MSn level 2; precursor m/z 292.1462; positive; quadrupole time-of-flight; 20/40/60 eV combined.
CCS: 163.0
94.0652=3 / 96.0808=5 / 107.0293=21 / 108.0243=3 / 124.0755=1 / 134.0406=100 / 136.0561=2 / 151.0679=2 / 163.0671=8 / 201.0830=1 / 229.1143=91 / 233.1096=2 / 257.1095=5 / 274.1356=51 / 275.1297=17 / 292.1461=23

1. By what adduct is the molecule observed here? [M+H]+
2. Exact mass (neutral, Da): 291.1383
3. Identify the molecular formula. C15H18FN3O2
4. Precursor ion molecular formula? C15H19FN3O2+
5. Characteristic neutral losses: H2O (water) to 274.1356
6. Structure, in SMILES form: N#Cc1ccc(F)cc1CN1CCCC(O)(CC(N)=O)C1
